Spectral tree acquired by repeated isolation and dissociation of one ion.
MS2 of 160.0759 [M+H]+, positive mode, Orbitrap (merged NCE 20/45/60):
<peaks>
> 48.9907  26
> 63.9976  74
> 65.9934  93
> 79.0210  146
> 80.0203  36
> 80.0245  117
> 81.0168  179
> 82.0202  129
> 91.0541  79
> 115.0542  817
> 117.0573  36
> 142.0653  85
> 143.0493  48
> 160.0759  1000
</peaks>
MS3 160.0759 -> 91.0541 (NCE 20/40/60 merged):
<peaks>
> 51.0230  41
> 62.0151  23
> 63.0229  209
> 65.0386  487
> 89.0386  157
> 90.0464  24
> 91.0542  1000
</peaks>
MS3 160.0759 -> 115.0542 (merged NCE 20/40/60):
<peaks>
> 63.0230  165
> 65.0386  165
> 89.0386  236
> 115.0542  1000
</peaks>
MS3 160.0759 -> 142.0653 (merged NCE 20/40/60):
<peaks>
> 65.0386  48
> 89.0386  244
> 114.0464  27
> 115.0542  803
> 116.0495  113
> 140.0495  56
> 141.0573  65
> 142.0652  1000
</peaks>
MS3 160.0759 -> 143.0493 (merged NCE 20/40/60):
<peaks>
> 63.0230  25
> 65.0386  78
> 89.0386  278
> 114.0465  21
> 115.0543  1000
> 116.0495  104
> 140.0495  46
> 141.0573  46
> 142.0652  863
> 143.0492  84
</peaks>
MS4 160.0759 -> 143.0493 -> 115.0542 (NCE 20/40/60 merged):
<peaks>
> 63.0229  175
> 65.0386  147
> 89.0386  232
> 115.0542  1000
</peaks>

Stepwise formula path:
C10H10NO+ -(C3H3NO)-> C7H7+
C10H10NO+ -(CH3NO)-> C9H7+
C10H10NO+ -(H2O)-> C10H8N+
C10H10NO+ -(H3N)-> C10H7O+ -(CO)-> C9H7+
{"formula": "C10H9NO", "smiles": "NC=C1Cc2ccccc2C1=O", "name": "Drinidene"}
